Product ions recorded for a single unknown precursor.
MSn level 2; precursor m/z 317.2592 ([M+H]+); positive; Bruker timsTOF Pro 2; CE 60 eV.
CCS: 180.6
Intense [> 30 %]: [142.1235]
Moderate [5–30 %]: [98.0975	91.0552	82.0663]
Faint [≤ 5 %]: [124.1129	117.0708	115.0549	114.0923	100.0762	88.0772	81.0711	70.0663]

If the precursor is [M+H]+, then M = 317.2592 - 1.0073 = 316.2519 Da.
Within 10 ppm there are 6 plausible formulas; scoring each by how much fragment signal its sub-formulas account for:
C20H32N2O +1.5 ppm, 93%
C17H33FN2O2 -2.2 ppm, 85%
C13H29FN8 +6.3 ppm, 18%
C17H36N2OS -9.2 ppm, 85%
We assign C20H32N2O, which fits the MS/MS peaks best (+1.5 ppm; RDBE = 6).
Interpreting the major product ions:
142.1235 C8H16NO+, loss of C12H17N
100.0762 C5H10NO+, loss of C15H23N
98.0975 C6H12N+, loss of C14H21NO
91.0552 C7H7+, loss of C13H26N2O
88.0772 C4H10NO+, loss of C16H23N
82.0663 C5H8N+, loss of C15H25NO
Which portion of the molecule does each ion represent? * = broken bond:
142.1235 *CC1CCN(CCO)CC1
82.0663 *C1CCN(*)CC1
Pretty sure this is CC1(c2ccccc2)CCC(NCC2CCN(CCO)CC2)C1 - formula checks out as C20H32N2O.
Mirror-image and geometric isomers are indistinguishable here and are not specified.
